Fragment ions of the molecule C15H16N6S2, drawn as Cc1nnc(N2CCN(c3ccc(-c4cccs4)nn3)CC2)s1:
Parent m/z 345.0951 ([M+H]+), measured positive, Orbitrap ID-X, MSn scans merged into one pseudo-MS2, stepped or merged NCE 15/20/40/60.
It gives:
major (over 30%): m/z 345.095, 204.059
moderate (5 to 30%): m/z 230.075, 142.043, 161.017
minor (up to 5%): m/z 177.048, 168.059, 99.001, 42.034
